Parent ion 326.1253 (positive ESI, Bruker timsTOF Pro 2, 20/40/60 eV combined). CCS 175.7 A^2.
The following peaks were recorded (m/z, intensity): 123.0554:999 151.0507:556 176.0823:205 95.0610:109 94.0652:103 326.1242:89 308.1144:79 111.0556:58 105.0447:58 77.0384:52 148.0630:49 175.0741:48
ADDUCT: [M+H]+
FORMULA: C16H15N5O3
SMILES: C(=O)(Cc1noc(Cn2nc(C)ccc2=O)n1)Nc1ccccc1
